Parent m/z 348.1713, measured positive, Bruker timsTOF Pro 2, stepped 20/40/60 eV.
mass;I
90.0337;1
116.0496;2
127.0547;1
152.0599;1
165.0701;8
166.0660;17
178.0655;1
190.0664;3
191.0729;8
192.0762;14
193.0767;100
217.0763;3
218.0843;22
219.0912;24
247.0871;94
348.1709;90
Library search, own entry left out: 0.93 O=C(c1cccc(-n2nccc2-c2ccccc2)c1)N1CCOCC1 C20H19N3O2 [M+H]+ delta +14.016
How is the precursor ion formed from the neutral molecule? [M+H]+
Molecular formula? C21H21N3O2
Major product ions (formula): 247.0871 C16H11N2O+, 219.0912 C15H11N2+, 218.0843 C15H10N2+
Neutral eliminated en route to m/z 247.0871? C5H11NO
Deduced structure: CC1COCCN1C(=O)c1cccc(-n2nccc2-c2ccccc2)c1
